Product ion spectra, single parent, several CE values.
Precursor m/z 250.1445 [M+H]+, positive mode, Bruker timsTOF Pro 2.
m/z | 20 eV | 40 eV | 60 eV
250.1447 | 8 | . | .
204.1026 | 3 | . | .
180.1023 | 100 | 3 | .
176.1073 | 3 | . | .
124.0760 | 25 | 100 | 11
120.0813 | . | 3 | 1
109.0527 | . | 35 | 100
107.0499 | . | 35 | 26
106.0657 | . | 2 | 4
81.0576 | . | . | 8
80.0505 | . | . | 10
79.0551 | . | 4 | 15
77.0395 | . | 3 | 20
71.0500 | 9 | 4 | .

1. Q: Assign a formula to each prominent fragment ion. 180.1023 C10H14NO2+; 124.0760 C7H10NO+; 107.0499 C7H7O+; 79.0551 C6H7+; 77.0395 C6H5+
2. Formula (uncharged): C14H19NO3
3. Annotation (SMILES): CCC(=O)Nc1ccc(C)c(OC2CCOC2)c1
